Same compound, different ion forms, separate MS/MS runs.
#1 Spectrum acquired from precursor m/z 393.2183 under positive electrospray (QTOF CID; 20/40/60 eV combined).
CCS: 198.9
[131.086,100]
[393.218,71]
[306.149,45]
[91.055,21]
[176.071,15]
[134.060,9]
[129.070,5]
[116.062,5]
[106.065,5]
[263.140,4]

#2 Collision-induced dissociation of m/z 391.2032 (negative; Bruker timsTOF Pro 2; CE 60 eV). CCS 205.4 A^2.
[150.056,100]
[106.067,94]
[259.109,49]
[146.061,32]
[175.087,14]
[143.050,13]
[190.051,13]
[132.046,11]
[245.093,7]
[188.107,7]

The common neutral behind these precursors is 392.2110 from 393.2183 as [M+H]+; 392.2105 from 391.2032 as [M-H]-.
Proposed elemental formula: C24H28N2O3. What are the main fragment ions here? from the [M-H]- precursor, 259.109 C14H15N2O3-; 175.087 C10H11N2O-; 146.061 C9H8NO-; 143.050 C10H7O-; 106.067 C7H8N-. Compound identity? N-[2-methyl-3-(morpholine-4-carbonyl)phenyl]-2-(1,2,3,4-tetrahydronaphthalen-1-yl)acetamide. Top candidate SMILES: Cc1c(NC(=O)CC2CCCc3ccccc32)cccc1C(=O)N1CCOCC1.
